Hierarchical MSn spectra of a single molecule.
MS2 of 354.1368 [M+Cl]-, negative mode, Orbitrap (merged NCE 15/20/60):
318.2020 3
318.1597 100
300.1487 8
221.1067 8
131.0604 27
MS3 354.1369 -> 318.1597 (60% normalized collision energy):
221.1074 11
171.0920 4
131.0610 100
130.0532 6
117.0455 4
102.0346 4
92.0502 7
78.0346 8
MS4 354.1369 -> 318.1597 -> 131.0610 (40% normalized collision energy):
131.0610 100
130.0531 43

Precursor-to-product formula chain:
C20H21ClN3O- -(ClH)-> C20H20N3O- -(C12H13NO)-> C8H7N2-
Formula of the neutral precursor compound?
C20H21N3O
Report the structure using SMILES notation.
CC1(C)CC(=O)C2=C(C1)Nc1ccccc1NC2c1ccccn1
